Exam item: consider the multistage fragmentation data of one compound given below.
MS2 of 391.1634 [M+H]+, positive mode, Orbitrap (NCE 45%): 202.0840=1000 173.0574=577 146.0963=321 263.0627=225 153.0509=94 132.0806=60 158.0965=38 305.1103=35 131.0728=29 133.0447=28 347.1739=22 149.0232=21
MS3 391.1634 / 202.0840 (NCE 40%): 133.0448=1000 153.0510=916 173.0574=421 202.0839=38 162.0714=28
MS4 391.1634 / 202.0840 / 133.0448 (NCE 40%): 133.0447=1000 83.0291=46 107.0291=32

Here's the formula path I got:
C21H22F3N2O2+, minus C11H11NO2 gives C10H11F3N+, minus CH5F2N gives C9H6F+
Question: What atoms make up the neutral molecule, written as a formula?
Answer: C21H21F3N2O2
Question: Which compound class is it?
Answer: Benzoxazines
Question: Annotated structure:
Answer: C1CN(CCc2ccc(C(F)(F)F)cc2)CCC12OC(=O)Nc1ccccc12
